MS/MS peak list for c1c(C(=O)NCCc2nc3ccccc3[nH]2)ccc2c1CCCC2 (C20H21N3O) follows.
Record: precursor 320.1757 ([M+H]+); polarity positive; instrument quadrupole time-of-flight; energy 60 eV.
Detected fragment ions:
65.039 [4%]  91.054 [91%][C7H7+]  92.050 [30%][C6H6N+]  103.054 [5%][C8H7+]  115.054 [12%][C9H7+]  116.062 [29%][C9H8+]  119.061 [4%][C7H7N2+]  128.062 [4%][C10H8+]  129.070 [18%][C10H9+]  131.086 [32%][C10H11+]  145.077 [100%][C9H9N2+]  159.081 [33%][C11H11O+]
